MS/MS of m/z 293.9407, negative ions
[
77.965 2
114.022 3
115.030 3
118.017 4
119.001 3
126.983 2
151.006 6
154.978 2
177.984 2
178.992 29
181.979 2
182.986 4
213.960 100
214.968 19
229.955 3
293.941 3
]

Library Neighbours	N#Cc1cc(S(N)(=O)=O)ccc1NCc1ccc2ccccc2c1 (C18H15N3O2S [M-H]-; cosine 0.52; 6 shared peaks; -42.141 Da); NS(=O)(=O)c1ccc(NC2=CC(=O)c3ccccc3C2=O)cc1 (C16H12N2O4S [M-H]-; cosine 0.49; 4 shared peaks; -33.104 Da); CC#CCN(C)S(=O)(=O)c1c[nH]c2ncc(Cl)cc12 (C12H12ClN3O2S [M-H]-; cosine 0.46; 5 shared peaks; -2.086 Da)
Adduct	[M-H]-
Neutral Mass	294.9488
Formula	C7H6ClN3O4S2
Fragments	214.968 C7H4ClN2O2S-; 213.960 C7H3ClN2O2S-; 178.992 C7H3N2O2S-
Smiles	N1=CNc2cc(Cl)c(S(N)(=O)=O)cc2S1(=O)=O
Name	chlorothiazide
Instrument	Orbitrap ID-X
Collision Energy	NCE 60
